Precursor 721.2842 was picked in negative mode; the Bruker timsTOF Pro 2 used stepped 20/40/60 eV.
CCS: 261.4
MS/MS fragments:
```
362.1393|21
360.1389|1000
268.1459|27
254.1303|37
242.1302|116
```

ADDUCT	[2M-H]-
FORMULA	C18H23N3O3S
SMILES	O=C(c1cc2ccccc2[nH]1)N1CCC(N2CCS(=O)(=O)CC2)CC1
NAME	4-[1-(1H-indole-2-carbonyl)piperidin-4-yl]-1lambda6-thiomorpholine-1,1-dione
